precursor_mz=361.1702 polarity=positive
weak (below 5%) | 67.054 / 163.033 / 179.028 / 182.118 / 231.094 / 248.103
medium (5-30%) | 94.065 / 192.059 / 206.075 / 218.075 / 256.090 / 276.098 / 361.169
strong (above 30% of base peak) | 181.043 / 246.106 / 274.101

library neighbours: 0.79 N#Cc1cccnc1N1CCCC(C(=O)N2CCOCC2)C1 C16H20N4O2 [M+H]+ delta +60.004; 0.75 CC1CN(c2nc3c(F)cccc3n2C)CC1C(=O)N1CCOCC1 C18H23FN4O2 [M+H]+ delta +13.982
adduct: [M+H]+
candidate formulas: C18H24N4O2S (+2.6 ppm), C17H26ClF5 (-3.9 ppm), C11H24F3N6O2P (-5.9 ppm), C19H25N2O3P (+7.3 ppm), C17H23F3N2O3 (-8.8 ppm); 72 CHNOPSFCl formulas within 10 ppm
formula: C18H24N4O2S
smiles: Cc1sc2ncnc(N3CCCC(C(=O)N4CCOCC4)C3)c2c1C
name: 4-(1-{5,6-dimethylthieno[2,3-d]pyrimidin-4-yl}piperidine-3-carbonyl)morpholine
instrument: Bruker timsTOF Pro 2
collision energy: 40 eV
ccs: 183.4
